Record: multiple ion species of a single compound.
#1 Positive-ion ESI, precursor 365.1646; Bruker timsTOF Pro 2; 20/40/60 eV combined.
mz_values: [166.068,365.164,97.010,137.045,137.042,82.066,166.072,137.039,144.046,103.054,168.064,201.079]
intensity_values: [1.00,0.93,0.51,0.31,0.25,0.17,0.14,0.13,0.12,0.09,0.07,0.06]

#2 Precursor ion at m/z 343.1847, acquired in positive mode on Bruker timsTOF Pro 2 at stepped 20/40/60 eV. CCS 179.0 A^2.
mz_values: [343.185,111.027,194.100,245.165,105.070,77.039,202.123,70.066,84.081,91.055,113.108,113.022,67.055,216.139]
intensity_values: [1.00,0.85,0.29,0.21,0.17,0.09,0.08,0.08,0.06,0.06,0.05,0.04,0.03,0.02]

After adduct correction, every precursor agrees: 342.1754 from 365.1646 as [M+Na]+; 342.1774 from 343.1847 as [M+H]+.
1. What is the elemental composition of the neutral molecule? C20H26N2OS
2. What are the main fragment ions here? from the [M+Na]+ precursor, 166.068 C9H12NS+; 137.042 C8H9S+; 103.054 C8H7+; 97.010 C5H5S+; 82.066 C5H8N+
3. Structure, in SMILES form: O=C(CCc1ccccc1)NC1CCN(CCc2cccs2)CC1
